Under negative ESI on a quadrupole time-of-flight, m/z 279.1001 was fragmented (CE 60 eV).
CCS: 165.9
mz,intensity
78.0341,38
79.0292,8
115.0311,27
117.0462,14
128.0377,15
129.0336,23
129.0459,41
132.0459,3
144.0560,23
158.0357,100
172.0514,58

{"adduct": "[M-H]-", "neutral_mass": "280.1073", "precursor_ion": "C14H11N6O-", "fragments": "144.0560 C8H6N3-; 78.0341 C5H4N-", "formula": "C14H12N6O", "rdbe": "12", "smiles": "Cc1ccc(NC(=O)c2ccncc2)cc1-n1cnnn1"}
